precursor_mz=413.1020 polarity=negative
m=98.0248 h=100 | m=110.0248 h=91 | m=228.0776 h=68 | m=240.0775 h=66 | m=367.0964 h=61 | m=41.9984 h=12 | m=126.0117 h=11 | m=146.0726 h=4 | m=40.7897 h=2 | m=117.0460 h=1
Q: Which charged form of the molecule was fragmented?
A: [M+HCOO]-
Q: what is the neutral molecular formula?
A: C19H17ClN4O2
Q: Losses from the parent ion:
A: CH2O2 (formic acid from the adduct) to 367.0964
Q: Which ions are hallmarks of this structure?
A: 41.9984 = cyanate
Q: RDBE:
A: 13
Q: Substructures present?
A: amide, lactam, benzene ring, imidazole, aryl chloride
Q: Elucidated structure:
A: O=C(NCc1nc2ccccc2[nH]1)C1CC(=O)N(c2ccc(Cl)cc2)C1
Q: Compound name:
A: N-[(1H-1,3-benzodiazol-2-yl)methyl]-1-(4-chlorophenyl)-5-oxopyrrolidine-3-carboxamide
Q: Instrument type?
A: Orbitrap ID-X, MSn scans merged into one pseudo-MS2
Q: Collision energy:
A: NCE 15/20/40/60 merged
